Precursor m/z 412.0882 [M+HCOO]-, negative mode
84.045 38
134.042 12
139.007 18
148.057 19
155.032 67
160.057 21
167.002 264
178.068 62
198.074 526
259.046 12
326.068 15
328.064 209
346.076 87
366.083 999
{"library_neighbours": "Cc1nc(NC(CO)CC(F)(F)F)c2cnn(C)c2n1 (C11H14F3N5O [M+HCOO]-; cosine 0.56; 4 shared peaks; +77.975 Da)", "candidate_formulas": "C17H16ClF2N3O2 (+0.2 ppm), C19H20Cl2FNO (-1.6 ppm), C16H19FN3O2PS (-5.4 ppm); 117 CHNOPSFCl formulas within 10 ppm", "formula": "C17H16ClF2N3O2", "fragments": "366.083 C17H15ClF2N3O2-, 346.076 C17H14ClFN3O2-, 328.064 C17H12ClFN3O-, 198.074 C10H10F2NO-, 178.068 C10H9FNO-, 167.002 C7H4ClN2O-, 155.032 C8H5F2O-, 84.045 C4H6NO-", "rdbe": "10", "smiles": "O=C(NCc1ccc(Cl)cn1)N1CCOC(c2ccc(F)cc2F)C1", "instrument": "Bruker timsTOF Pro 2", "collision_energy": "20 eV", "ccs": "195.2"}
